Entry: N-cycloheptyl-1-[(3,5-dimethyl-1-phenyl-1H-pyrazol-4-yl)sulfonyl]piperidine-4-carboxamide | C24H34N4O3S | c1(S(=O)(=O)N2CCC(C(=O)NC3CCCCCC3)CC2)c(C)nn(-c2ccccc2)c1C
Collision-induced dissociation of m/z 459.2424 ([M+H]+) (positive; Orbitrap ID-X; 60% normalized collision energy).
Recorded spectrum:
strong (>30%): 118.0651 [C8H8N+] 163.0537 [C5H11N2O2S+] 235.0540
medium (5-30%): 55.0542 [C4H7+] 82.0650 [C5H8N+] 84.0807 [C5H10N+] 94.0650 [C6H8N+] 97.1012 [C7H13+] 106.0651 [C7H8N+] 111.0916 [C6H11N2+] 171.0918 [C11H11N2+] 173.1076 [C11H13N2+] 191.0487 [C6H11N2O3S+]
weak (<5%): 68.0494 [C4H6N+] 69.0698 [C5H9+] 95.0490 [C6H7O+] 105.0447 [C6H5N2+] 109.0067 146.0269 [C5H8NO2S+] 187.0866
